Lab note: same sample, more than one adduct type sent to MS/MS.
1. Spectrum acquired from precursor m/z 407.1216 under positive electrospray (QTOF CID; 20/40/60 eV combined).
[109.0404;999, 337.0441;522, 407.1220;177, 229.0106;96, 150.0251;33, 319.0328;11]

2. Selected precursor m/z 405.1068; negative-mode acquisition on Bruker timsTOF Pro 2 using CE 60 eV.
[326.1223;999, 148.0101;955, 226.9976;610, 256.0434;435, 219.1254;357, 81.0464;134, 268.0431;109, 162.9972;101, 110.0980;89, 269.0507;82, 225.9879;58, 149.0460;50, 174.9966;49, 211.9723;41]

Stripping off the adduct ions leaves 406.1143 from 407.1216 as [M+H]+, 406.1141 from 405.1068 as [M-H]-.
formula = C18H22N4O3S2
fragments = from the [M-H]- precursor, 326.1223 C17H18N4OS-; 225.9879 C8H6N2O2S2-; 211.9723 C7H4N2O2S2-; 148.0101 C7H4N2S-; 81.0464 C4H5N2-
smiles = CCC(CC)n1nc(C)cc1C(=O)Nc1nc2ccc(S(C)(=O)=O)cc2s1
